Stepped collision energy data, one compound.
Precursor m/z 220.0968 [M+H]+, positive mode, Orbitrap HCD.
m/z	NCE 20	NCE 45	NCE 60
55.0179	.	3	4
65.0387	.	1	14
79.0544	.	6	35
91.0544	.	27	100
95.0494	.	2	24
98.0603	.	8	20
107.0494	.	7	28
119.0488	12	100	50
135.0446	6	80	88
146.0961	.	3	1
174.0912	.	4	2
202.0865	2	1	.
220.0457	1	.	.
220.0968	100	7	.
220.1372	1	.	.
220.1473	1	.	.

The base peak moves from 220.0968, C12H14NO3+, at the lowest energy to 91.0544, C7H7+, at the highest.
formula: C12H13NO3
smiles: O=C(O)c1cccc(CN2CCCC2=O)c1
